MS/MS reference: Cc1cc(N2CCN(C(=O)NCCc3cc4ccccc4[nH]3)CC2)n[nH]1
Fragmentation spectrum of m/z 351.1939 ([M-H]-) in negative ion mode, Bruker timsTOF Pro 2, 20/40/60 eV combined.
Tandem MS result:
{96.0567, 10}, {108.0564, 4}, {121.0635, 4}, {122.0715, 2}, {129.0581, 3}, {130.0659, 18}, {163.0986, 3}, {165.1144, 73}, {185.0719, 100}, {351.1937, 31}
